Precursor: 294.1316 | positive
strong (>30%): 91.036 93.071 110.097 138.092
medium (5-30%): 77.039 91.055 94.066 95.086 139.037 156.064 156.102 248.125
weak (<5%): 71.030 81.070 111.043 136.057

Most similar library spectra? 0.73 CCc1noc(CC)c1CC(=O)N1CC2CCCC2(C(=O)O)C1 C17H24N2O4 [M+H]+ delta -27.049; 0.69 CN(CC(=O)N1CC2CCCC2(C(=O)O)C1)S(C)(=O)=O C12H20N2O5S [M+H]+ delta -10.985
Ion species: [M+H]+
What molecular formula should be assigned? C13H18F3NO3
Can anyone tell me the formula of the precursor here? C13H19F3NO3+
Structure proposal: CC(CC(=O)N1CC2CCC1C(C(=O)O)C2)C(F)(F)F
Which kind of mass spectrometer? Bruker timsTOF Pro 2
Collision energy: 40 eV
CCS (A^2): 156.0
